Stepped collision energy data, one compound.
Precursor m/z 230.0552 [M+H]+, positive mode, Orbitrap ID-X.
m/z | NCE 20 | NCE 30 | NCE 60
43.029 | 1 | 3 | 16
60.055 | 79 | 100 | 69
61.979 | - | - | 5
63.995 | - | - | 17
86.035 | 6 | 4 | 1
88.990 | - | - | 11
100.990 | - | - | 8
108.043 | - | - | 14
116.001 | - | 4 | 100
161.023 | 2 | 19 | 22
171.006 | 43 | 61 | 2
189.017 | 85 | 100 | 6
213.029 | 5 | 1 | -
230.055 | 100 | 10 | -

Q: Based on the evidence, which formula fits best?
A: C6H8ClN7O
Q: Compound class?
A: Organoheterocyclic compounds > Diazines > Pyrazines
Q: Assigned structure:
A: NC(N)=NC(=O)c1nc(Cl)c(N)nc1N
Q: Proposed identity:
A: Amiloride
